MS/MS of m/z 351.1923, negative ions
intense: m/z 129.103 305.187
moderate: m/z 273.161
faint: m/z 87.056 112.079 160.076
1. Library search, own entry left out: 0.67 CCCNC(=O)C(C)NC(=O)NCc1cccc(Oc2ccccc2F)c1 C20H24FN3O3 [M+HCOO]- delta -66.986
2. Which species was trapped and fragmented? [M+HCOO]-
3. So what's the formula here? C17H26N2O3
4. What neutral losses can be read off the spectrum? CH2O2 (formic acid from the adduct) to 305.187
5. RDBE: 6
6. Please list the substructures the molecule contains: amide, methoxy, benzene ring
7. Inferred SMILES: C(=O)(NC(C)C)C(C)NC(=O)CC(C)c1ccccc1OC
8. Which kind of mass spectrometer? Bruker timsTOF Pro 2
9. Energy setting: stepped 20/40/60 eV
10. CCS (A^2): 184.5
